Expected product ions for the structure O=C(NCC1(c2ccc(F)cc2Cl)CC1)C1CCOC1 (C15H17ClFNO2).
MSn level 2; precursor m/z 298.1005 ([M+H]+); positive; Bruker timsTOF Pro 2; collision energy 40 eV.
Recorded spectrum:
s (30-100%)	143.0065 [C7H5ClF+], 147.0609 [C10H8F+], 148.0688 [C10H9F+]
m (5-30%)	99.0445 [C5H7O2+], 127.0552, 128.0625 [C10H8+], 133.0453 [C9H6F+], 146.0533 [C10H7F+], 155.0065 [C8H5ClF+], 158.0169, 183.0382 [C10H9ClF+], 200.0643 [C10H12ClFN+]
w (0-5%)	71.0498 [C4H7O+], 120.0378 [C8H5F+], 135.0002 [C8H4Cl+], 136.0563 [C8H7FN+], 164.0873 [C10H11FN+], 171.0254 [C11H4FO+]
